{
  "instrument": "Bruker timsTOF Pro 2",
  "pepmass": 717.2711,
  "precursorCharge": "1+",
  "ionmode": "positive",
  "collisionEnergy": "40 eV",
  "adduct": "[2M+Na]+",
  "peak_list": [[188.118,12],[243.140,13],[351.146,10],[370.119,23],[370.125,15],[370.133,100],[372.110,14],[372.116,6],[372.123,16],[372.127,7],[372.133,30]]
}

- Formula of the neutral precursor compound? C18H22ClN3O2
- Assigned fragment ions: 188.118 C11H14N3+
- Hydrogen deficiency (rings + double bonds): 9
- Identify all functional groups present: amide, benzene ring, piperidine, pyrazole, aryl chloride
- Predicted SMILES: c1(Cl)ccccc1OC(C)C(=O)N1CCCC(c2cc(C)[nH]n2)C1
